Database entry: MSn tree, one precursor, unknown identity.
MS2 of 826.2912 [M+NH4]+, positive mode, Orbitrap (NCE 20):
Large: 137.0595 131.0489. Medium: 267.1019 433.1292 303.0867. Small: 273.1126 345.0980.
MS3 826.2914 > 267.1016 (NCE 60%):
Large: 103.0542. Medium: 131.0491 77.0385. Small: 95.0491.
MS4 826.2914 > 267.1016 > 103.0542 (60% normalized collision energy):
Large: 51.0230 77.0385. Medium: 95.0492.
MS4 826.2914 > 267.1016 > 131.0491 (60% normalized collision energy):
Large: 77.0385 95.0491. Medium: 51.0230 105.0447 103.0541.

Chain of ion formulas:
C41H48NO17+ -(C24H33NO14)-> C17H15O3+ -(C9H8O3)-> C8H7+
C41H48NO17+ -(C24H33NO14)-> C17H15O3+ -(C8H8O2)-> C9H7O+
FORMULA: C41H44O17
SMILES: O=C(C=Cc1ccccc1)OCC=C1C(OC2OC(CO)C(O)C(O)C2O)OC=C(C(=O)OCCc2ccc(O)c(O)c2)C1CC(=O)OCCc1ccc(O)c(O)c1
